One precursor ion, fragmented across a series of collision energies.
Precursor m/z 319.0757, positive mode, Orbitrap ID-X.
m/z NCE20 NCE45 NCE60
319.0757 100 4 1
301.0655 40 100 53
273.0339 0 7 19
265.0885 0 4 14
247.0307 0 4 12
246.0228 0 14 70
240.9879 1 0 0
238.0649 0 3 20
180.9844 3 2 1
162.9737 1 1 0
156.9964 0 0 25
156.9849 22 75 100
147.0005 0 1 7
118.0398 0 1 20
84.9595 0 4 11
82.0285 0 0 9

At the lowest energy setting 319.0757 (C15H13ClFN4O+) is the base peak; at the highest, 156.9849 (C7H3ClFO+) is.
Q: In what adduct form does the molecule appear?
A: [M+H]+
Q: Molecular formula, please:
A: C15H12ClFN4O
Q: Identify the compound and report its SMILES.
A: CCc1nc2c(NC(=O)c3ccc(F)c(Cl)c3)cccn2n1
Q: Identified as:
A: 3-CHLORO-N-{2-ETHYL-[1,2,4]TRIAZOLO[1,5-A]PYRIDIN-8-YL}-4-FLUOROBENZAMIDE
